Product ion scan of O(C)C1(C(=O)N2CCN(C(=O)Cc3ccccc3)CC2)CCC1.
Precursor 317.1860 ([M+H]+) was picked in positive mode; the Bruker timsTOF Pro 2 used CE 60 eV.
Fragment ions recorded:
```
65.0381[3]
70.0650[5]
71.0602[2]
83.0603[2]
85.0647[23]
87.0914[6]
91.0545[100]
98.0605[2]
115.0547[4]
117.0703[7]
124.0760[3]
128.0631[3]
```
Collision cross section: 179.4
